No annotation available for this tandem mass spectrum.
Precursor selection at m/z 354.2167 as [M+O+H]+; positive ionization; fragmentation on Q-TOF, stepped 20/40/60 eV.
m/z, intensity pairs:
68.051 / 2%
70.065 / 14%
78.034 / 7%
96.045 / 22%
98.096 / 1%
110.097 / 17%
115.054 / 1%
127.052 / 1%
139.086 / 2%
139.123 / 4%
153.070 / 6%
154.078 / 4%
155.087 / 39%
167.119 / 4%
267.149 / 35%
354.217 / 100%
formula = C21H27N3O
smiles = C1CCCN1C1CCN(C(=O)NCCc2cccc3ccccc23)C1
name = N-[2-(naphthalen-1-yl)ethyl]-[1,3'-bipyrrolidine]-1'-carboxamide
